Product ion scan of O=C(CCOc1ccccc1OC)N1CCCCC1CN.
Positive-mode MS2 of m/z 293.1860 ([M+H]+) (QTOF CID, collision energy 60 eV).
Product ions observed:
77.039;22, 79.055;18, 81.070;18, 82.065;14, 84.081;14, 96.081;6, 98.097;70, 109.065;4
110.097;7, 121.029;54, 122.037;100, 152.108;17
Collision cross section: 165.8
